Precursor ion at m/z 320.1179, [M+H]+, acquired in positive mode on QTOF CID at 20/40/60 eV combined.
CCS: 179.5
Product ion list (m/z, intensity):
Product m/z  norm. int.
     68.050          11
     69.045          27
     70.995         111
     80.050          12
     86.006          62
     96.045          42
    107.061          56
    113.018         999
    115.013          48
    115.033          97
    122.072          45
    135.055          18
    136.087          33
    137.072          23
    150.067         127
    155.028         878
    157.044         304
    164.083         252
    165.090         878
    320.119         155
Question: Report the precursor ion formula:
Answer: C14H18N5O2S+
Question: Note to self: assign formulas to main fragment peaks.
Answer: 157.044 C6H9N2OS+, 155.028 C6H7N2OS+, 113.018 C4H5N2S+
Question: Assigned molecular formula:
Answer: C14H17N5O2S
Question: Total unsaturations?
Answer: 9
Question: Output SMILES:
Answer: CC(=O)Nc1nc(CN2CCc3nn(C)c(=O)cc3C2)cs1
